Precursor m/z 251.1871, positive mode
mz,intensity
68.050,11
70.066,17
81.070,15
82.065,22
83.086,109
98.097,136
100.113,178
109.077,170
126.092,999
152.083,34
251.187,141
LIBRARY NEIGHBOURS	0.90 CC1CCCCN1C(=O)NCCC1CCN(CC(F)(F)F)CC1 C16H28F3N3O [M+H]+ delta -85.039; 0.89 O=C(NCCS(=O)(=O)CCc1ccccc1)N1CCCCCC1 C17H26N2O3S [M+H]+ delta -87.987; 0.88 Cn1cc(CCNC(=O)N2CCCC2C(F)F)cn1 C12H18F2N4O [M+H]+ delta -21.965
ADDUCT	[M+H]+
FORMULA	C13H22N4O
GROUPS	urea, pyrazole
SMILES	Cn1cc(CCNC(=O)N2CCCCCC2)cn1
INSTRUMENT	Bruker timsTOF Pro 2
COLLISION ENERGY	stepped 20/40/60 eV
CCS	158.4
